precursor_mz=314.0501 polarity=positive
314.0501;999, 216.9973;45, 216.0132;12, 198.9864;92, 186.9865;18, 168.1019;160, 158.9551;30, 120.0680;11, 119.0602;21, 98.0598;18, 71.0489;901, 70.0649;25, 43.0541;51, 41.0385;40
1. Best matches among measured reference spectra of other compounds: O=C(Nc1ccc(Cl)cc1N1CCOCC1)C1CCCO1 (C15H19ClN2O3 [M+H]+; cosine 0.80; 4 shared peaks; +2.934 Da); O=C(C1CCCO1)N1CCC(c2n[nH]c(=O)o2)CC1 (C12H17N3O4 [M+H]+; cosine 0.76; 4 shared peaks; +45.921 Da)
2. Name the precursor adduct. [M+H]+
3. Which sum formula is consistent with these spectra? C12H16BrN3O2
4. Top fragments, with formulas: 198.9864 C7H8BrN2+; 168.1019 C9H14NO2+; 71.0489 C4H7O+; 43.0541 C3H7+; 41.0385 C3H5+
5. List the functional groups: amide, pyrazole, aryl bromide
6. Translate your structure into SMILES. O=C(C1CCCO1)N1CC(Cn2cc(Br)cn2)C1
7. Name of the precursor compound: 4-bromo-1-{[1-(oxolane-2-carbonyl)azetidin-3-yl]methyl}-1H-pyrazole
8. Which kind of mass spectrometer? Orbitrap ID-X, MSn scans merged into one pseudo-MS2
9. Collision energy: merged NCE 20/40/45/60
